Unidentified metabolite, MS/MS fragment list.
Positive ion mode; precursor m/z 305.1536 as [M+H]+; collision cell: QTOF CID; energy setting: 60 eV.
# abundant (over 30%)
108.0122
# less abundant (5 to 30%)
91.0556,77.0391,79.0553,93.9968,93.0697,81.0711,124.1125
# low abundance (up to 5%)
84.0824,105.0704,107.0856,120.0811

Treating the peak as [M+H]+ leaves a neutral of 305.1536 - 1.0073 = 304.1463 Da.
Of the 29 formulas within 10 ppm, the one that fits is C13H24N2O4S (+2.1 ppm, RDBE 3).
Fragment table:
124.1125 C8H14N+, loss of C5H11NO4S
108.0122 C2H6NO2S+, loss of C11H19NO2
93.9968 CH4NO2S+, loss of C12H21NO2
93.0697 C7H9+, loss of C6H16N2O4S
91.0556 C7H7+, loss of C6H18N2O4S
81.0711 C6H9+, loss of C7H16N2O4S
79.0553 C6H7+, loss of C7H18N2O4S
77.0391 C6H5+, loss of C7H20N2O4S
Taken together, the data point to 3,3-dicyclobutyl-2-[(dimethylsulfamoyl)amino]propanoic acid (C13H24N2O4S; CN(C)S(=O)(=O)NC(C(=O)O)C(C1CCC1)C1CCC1).
